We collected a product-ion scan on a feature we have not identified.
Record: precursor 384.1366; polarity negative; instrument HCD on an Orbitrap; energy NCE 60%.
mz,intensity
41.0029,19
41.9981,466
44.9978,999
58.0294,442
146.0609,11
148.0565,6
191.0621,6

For [M+HCOO]- the neutral molecule weighs 384.1366 - 44.9982 = 339.1384.
26 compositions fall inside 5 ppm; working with C19H18FN3O2 (+0.3 ppm; RDBE 12).
Fragments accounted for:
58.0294 C2H4NO-, loss of C18H15FN2O3
41.9981 CNO-, loss of C19H19FN2O3; cyanate
Explained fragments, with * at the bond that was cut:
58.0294 *CC(N)=O
Confirmed: Cn1cc(C(=O)NC(CC(N)=O)c2ccccc2)c2cc(F)ccc21 (C19H18FN3O2).
